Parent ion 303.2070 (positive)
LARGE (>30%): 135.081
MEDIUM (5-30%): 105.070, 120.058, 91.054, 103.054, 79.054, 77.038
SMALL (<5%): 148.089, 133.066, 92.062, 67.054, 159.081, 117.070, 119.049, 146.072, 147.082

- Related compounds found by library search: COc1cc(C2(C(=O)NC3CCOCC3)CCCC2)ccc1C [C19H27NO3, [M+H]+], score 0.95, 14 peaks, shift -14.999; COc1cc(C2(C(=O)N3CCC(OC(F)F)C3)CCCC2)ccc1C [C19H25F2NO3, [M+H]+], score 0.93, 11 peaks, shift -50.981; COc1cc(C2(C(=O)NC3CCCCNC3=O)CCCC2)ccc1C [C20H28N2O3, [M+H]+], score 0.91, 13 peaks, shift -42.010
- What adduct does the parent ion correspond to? [M+H]+
- Formulas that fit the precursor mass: C18H26N2O2 (+1.0 ppm), C15H27FN2O3 (-2.8 ppm), C14H22N8 (+9.9 ppm); 11 CHNOPSFCl formulas within 10 ppm
- Which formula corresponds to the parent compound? C18H26N2O2
- Which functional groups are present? amide; methoxy; primary amine; benzene ring; pyrrolidine
- What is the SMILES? NC1CCN(C(=O)C2(c3ccc(C)c(OC)c3)CCCC2)C1
- Instrument: Bruker timsTOF Pro 2
- Energy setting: 60 eV
- CCS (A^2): 172.0
